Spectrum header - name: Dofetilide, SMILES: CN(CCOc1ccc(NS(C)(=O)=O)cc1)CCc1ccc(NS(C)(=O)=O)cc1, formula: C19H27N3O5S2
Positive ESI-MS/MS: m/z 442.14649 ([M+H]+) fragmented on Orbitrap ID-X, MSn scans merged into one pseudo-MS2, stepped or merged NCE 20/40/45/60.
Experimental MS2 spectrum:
picco 198.05838: 100 "C9H12NO2S+", picco 120.08059: 71 "C8H10N+", picco 119.07282: 42 "C8H9N+", picco 118.06497: 40 "C8H8N+", picco 442.14695: 25 "C19H28N3O5S2+", picco 91.05411: 14 "C7H7+", picco 255.11612: 12 "C12H19N2O2S+", picco 65.03848: 7 "C5H5+", picco 103.05413: 6 "C8H7+", picco 107.07278: 5 "C7H9N+", picco 179.11800: 5 "C10H15N2O+", picco 95.04906: 4 "C6H7O+"
